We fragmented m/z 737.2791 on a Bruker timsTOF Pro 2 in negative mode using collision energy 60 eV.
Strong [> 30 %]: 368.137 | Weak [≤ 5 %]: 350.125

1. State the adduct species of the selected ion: [2M-H]-
2. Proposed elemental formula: C18H19N5O4
3. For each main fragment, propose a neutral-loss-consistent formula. 350.125 C18H16N5O3-
4. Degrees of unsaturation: 12
5. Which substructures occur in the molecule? amide; benzene ring; pyrimidine
6. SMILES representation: Cc1cccc(C)c1NC(=O)CCc1nc2c(=O)[nH]c(=O)n(C)c2nc1O
